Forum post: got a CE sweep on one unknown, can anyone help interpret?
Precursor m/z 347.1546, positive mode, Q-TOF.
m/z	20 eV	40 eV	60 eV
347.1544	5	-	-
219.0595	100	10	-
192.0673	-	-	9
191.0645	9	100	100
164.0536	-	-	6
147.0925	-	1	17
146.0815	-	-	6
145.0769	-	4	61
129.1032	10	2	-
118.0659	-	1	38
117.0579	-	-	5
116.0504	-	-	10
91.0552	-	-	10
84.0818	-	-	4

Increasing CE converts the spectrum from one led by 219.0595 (C11H11N2OS+) to one led by 191.0645 (C10H11N2S+).
1. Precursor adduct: [M+H]+
2. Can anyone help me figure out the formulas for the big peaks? 219.0595 C11H11N2OS+; 191.0645 C10H11N2S+; 147.0925 C9H11N2+; 145.0769 C9H9N2+; 129.1032 C6H13N2O+; 118.0659 C8H8N+
3. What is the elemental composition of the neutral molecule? C17H22N4O2S
4. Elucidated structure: Cc1nc(SCC(=O)N2CCCC(C(N)=O)C2)c(C#N)c(C)c1C
